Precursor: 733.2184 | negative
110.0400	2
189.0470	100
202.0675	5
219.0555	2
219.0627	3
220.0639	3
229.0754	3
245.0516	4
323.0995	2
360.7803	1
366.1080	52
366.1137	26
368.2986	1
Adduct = [2M-H]-
Formula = C20H15F2N3O2
Fragments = 189.0470 C10H6FN2O-
Groups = amide; benzene ring; aryl fluoride
Smiles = Fc1cccc(C2CC2NC(=O)c2ccc(=O)n(-c3ccc(F)cc3)n2)c1
Instrument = Bruker timsTOF Pro 2
Collision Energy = stepped 20/40/60 eV
Ccs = 257.6
